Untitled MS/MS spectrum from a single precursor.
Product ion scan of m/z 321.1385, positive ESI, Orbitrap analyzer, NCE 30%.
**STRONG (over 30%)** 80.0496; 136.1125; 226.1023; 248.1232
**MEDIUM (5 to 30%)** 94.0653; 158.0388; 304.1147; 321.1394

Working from [M+H]+: M = 321.1385 - 1.0073 = 320.1312 Da.
My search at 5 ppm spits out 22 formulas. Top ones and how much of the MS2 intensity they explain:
C15H20N4O2S +1.6 ppm, 96%
C12H21FN4O3S -1.9 ppm, 96%
C10H15F3N8O -2.7 ppm, 88%
C13H25N2O3PS -3.5 ppm, 88%
C14H25ClN2O2S -4.1 ppm, 91%
Coverage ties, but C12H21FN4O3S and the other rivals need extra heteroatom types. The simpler C15H20N4O2S is right (+1.6 ppm; RDBE 8).
Going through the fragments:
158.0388 C5H8N3OS+, loss of C10H13NO
136.1125 C9H14N+, loss of C6H7N3O2S
94.0653 C6H8N+, loss of C9H13N3O2S
80.0496 C5H6N+, loss of C10H15N3O2S
This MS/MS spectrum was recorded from CC(C)CC(C(=O)Nc1nc(CC(N)=O)cs1)n1cccc1, which has the formula C15H20N4O2S.
Similar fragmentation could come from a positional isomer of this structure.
